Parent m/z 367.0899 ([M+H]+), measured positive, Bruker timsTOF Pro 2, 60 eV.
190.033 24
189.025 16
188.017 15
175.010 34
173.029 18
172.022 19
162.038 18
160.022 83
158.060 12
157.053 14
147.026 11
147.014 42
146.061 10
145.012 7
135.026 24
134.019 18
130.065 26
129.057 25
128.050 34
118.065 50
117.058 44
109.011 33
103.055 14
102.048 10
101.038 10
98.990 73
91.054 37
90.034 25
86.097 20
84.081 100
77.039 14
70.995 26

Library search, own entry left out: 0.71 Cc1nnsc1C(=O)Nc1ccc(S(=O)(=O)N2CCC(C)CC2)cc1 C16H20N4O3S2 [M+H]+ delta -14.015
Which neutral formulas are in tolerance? C15H18N4O3S2 (+1.6 ppm), C10H10F4N8O3 (+3.9 ppm), C10H18F4N4O2S2 (+5.2 ppm); 152 CHNOPSFCl formulas within 10 ppm
Give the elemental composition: C15H18N4O3S2
Diagnostic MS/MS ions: 84.081 = tetrahydropyridinium (piperidine type), 77.039 = phenyl
Report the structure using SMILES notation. Cc1nnsc1C(=O)Nc1ccc(S(=O)(=O)N2CCCCC2)cc1
Compound: 4-methyl-N-[4-(piperidine-1-sulfonyl)phenyl]-1,2,3-thiadiazole-5-carboxamide
